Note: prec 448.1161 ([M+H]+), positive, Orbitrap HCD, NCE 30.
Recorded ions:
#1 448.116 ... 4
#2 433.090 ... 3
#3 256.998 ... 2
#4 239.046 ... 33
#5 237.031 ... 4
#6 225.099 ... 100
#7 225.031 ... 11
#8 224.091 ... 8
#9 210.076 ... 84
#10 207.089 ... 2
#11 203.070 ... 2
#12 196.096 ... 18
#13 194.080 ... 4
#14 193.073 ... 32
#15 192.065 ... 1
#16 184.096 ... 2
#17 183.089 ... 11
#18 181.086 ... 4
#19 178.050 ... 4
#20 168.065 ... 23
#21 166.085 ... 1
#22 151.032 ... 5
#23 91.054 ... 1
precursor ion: C22H23ClNO7+
fragments: 239.046 C12H12ClO3+, 225.099 C11H15NO4+, 225.031 C11H10ClO3+, 210.076 C10H12NO4+, 196.096 C10H14NO3+, 193.073 C10H11NO3+, 183.089 C9H13NO3+, 168.065 C8H10NO3+
formula: C22H22ClNO7
smiles: COc1cc(NC(=O)COc2cc3oc(=O)c(C)c(C)c3cc2Cl)cc(OC)c1OC
name: 2-[(6-chloro-3,4-dimethyl-2-oxo-2H-chromen-7-yl)oxy]-N-(3,4,5-trimethoxyphenyl)acetamide
